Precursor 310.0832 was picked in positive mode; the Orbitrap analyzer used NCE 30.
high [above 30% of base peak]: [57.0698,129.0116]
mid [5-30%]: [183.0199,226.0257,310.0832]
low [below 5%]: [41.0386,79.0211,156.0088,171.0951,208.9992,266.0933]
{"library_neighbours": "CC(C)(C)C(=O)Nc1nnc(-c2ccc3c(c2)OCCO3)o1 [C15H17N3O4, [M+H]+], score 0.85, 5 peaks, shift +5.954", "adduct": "[M+H]+", "candidate_formulas": "C11H14F3N3O2S (+0.1 ppm), C9H16F4NO4P (+2.0 ppm), C13H18ClF2NOS (-2.1 ppm), C15H16ClNO4 (-2.8 ppm); 25 CHNOPSFCl formulas within 5 ppm", "formula": "C11H14F3N3O2S", "precursor_ion": "C11H15F3N3O2S+", "fragments": "226.0257 C6H7F3N3OS+, 183.0199 C5H6F3N2S+, 129.0116 C4H5N2OS+, 57.0698 C4H9+", "rdbe": "5", "groups": "amide; lactam; thioether; trifluoromethyl", "name": "2,2-dimethyl-N-[5-oxo-6-(trifluoromethyl)-2,3,5,6-tetrahydroimidazo[2,1-b][1,3]thiazol-6-yl]propanamide", "smiles": "CC(C)(C)C(=O)NC1(C(F)(F)F)N=C2SCCN2C1=O"}
